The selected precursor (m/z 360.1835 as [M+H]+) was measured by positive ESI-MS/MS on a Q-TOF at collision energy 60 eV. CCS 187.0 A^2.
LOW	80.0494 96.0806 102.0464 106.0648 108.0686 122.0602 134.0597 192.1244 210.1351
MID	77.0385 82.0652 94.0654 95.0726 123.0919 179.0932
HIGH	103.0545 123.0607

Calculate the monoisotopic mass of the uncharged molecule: 359.1758
Which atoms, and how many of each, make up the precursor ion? C18H23FN5O2+
Main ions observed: 179.0932 C8H11N4O+; 123.0607 C8H8F+; 103.0545 C8H7+; 96.0806 C6H10N+; 94.0654 C6H8N+; 82.0652 C5H8N+; 77.0385 C6H5+
m/z 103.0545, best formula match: C8H7+
Which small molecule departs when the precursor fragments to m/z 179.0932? C10H12FNO
Diagnostic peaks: 77.0385 = phenyl
Which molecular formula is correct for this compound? C18H22FN5O2
What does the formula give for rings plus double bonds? 10
Substructures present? amide; benzene ring; piperidine; aryl fluoride
Suggested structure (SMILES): CNC(=O)c1nc(C2CCN(C(=O)C(C)c3ccccc3F)CC2)n[nH]1
